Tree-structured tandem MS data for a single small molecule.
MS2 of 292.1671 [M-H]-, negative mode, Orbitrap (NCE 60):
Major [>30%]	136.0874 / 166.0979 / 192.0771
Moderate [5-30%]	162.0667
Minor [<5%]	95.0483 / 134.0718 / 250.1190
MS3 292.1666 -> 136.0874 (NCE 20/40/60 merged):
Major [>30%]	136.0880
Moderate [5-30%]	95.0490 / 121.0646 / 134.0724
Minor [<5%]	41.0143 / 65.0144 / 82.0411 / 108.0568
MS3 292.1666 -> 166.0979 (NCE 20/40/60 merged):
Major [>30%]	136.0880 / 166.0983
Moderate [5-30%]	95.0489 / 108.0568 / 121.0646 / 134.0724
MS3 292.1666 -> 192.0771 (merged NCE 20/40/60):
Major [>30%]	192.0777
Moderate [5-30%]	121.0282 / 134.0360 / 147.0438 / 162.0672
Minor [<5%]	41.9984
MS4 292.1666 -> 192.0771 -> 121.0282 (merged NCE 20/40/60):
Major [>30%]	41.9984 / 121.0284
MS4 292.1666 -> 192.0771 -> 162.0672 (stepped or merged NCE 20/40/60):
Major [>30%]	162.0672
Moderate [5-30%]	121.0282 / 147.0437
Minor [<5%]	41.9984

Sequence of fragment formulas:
C15H22N3O3- -(C8H12O3)-> C7H10N3-
C15H22N3O3- -(C7H10O2)-> C8H12N3O-
C15H22N3O3- -(C6H12O)-> C9H10N3O2- -(C4H7O)-> C5H3N3O-
C15H22N3O3- -(C6H12O)-> C9H10N3O2- -(CH2O)-> C8H8N3O-
Predicted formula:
C15H23N3O3
Suggested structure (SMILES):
CC1CC(C)C(C(=O)Nc2cc(C3CCCOC3)[nH]n2)O1
